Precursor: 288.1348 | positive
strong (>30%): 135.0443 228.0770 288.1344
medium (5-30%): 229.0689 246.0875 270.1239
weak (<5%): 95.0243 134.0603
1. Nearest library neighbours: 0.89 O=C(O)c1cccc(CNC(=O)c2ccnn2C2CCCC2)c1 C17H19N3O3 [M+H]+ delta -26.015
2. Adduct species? [M+H]+
3. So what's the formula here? C15H17N3O3
4. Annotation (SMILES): CCCn1nccc1C(=O)NCc1cccc(C(=O)O)c1
5. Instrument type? Bruker timsTOF Pro 2
6. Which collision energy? 20 eV
7. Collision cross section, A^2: 171.0
